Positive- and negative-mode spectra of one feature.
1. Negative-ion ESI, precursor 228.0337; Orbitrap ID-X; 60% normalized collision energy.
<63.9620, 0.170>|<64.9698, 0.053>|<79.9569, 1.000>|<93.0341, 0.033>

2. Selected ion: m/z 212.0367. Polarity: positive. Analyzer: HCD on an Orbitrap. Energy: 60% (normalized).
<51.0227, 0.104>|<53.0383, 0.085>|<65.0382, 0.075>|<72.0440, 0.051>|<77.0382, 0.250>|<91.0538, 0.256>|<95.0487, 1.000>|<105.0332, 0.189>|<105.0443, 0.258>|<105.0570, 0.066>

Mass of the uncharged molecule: 229.0410 from 228.0337 as [M-H]-; 229.0400 from 212.0367 as [M+H-H2O]+.
{"formula": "C9H11NO4S", "fragments": "from the [M+H-H2O]+ precursor, 105.0332 C7H5O+, 95.0487 C6H7O+, 77.0382 C6H5+", "smiles": "CN(C)S(=O)(=O)c1ccccc1C(=O)O"}
